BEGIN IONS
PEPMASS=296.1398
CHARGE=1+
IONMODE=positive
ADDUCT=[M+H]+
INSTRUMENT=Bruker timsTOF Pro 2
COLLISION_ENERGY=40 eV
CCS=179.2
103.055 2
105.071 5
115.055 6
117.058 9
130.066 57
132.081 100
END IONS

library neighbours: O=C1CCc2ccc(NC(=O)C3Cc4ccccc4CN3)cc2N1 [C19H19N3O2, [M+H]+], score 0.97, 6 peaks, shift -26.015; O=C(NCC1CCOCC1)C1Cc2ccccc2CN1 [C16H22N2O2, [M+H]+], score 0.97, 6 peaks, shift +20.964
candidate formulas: C17H17N3O2 (+1.5 ppm), C14H18FN3O3 (-2.4 ppm), C10H14FN9O (+6.7 ppm), C10H22FN5S2 (+8.3 ppm); 24 CHNOPSFCl formulas within 10 ppm
formula: C17H17N3O2
groups: amide, secondary amine, benzene ring
name: N-(4-carbamoylphenyl)-1,2,3,4-tetrahydroisoquinoline-3-carboxamide
smiles: NC(=O)c1ccc(NC(=O)C2Cc3ccccc3CN2)cc1
